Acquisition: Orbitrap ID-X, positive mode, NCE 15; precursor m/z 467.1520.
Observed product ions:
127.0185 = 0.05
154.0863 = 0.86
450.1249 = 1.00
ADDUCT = [M+NH4]+
CANDIDATE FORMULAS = C18H27NO8S2 (+0.8 ppm), C21H24ClN3O4S (+1.3 ppm), C15H19F3N7O4P (-1.4 ppm), C24H21Cl2N5 (+1.7 ppm), C14H27Cl2FN5O4P (+4.5 ppm); 140 CHNOPSFCl formulas within 5 ppm
FORMULA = C21H24ClN3O4S
PRECURSOR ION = C21H28ClN4O4S+
RDBE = 11
SMILES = CCC1CC(C(=O)Nc2ccc(C)c(S(=O)(=O)Nc3ccc(Cl)cc3)c2)CC(=O)N1
